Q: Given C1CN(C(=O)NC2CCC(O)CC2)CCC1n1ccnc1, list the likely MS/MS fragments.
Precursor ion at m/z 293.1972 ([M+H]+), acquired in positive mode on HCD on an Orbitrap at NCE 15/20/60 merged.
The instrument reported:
above 30% of base peak | 55.0540 [C4H7+], 84.0806 [C5H10N+], 293.1975 [C15H25N4O2+]
5-30% | 42.0337 [C2H4N+], 56.0493 [C3H6N+], 67.0539 [C5H7+], 225.1599 [C12H21N2O2+]
below 5% | 69.0445 [C3H5N2+], 81.0696 [C6H9+]
